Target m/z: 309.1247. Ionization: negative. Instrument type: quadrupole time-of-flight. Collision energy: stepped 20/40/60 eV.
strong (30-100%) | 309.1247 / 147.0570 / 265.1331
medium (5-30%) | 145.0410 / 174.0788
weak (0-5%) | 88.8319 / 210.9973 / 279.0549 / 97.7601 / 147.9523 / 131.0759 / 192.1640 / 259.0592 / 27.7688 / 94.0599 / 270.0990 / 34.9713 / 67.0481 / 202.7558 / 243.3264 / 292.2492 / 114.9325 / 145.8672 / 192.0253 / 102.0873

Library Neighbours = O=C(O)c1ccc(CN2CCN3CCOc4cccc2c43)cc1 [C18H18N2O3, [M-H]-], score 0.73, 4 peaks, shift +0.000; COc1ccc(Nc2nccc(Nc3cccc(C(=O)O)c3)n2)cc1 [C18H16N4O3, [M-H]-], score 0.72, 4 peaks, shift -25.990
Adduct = [M-H]-
Neutral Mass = 310.1317
Formula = C18H18N2O3
Fragments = 265.1331 C17H17N2O-; 174.0788 C10H10N2O-; 147.0570 C8H7N2O-; 145.0410 C8H5N2O-; 131.0759 C9H9N-
Neutral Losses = CO2 (carbon dioxide) to 265.1331
Smiles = O=C(O)c1cccc(CN2CCN3CCOc4cccc2c43)c1
